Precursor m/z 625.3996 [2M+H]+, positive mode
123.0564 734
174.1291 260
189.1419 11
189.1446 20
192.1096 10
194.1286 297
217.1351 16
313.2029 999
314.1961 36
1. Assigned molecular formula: C18H24N4O
2. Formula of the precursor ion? C36H49N8O2+
3. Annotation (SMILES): CCC1CN(C)c2ccccc2CN1C(=O)c1cn(C)nc1C
4. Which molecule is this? 4-(1,3-dimethyl-1H-pyrazole-4-carbonyl)-3-ethyl-1-methyl-2,3,4,5-tetrahydro-1H-1,4-benzodiazepine
5. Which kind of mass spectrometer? Bruker timsTOF Pro 2
6. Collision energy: 20/40/60 eV combined
7. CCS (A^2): 237.1
